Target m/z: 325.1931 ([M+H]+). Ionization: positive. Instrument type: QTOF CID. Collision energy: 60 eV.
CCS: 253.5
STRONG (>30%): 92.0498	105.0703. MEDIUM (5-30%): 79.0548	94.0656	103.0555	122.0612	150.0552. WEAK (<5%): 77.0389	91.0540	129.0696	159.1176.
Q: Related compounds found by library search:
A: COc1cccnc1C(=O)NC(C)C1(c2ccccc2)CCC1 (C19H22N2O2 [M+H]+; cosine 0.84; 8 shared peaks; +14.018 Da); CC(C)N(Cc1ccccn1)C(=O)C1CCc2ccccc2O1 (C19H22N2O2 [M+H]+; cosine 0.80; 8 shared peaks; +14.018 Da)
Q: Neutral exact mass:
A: 324.1838
Q: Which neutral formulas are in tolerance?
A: C25H24 (-6.1 ppm), C20H24N2O2 (+6.3 ppm), C17H28ClF3 (+8.2 ppm); 28 CHNOPSFCl formulas within 10 ppm
Q: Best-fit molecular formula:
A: C20H24N2O2
Q: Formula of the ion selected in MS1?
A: C20H25N2O2+
Q: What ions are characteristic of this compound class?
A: 77.0389 = phenyl
Q: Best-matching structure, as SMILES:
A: Cc1cccc(C2(NC(=O)Cn3cccc(C)c3=O)CCCC2)c1
